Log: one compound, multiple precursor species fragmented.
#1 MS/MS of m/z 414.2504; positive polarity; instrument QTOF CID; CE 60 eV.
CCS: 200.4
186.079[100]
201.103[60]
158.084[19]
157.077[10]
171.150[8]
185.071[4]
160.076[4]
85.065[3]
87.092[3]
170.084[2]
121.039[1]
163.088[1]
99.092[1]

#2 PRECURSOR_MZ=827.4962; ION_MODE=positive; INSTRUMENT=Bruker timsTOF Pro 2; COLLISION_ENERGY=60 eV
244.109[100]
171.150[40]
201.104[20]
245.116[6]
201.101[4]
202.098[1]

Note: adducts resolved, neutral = 413.2431 from 414.2504 as [M+H]+; 413.2445 from 827.4962 as [2M+H]+.
Formula: C22H31N5O3
Fragments: from the [M+H]+ precursor, 201.103 C12H13N2O+; 185.071 C11H9N2O+; 171.150 C9H19N2O+; 158.084 C10H10N2+; 157.077 C10H9N2+
Smiles: C1CN(CC2CCCO2)CCN1C(=O)NC(c1cccc(OC)c1)c1nccn1C
